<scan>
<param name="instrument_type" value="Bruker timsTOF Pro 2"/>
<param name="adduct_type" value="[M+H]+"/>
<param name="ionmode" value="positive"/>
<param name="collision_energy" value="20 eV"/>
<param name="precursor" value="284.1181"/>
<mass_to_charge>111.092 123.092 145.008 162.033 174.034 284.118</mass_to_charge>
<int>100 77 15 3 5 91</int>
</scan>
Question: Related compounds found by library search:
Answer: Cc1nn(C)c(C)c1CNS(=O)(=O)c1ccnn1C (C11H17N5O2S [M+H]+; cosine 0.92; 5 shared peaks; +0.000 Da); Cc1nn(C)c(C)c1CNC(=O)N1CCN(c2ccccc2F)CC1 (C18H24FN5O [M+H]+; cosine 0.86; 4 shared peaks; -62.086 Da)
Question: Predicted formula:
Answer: C11H17N5O2S
Question: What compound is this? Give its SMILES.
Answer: Cc1nn(C)c(C)c1CNS(=O)(=O)c1cnn(C)c1
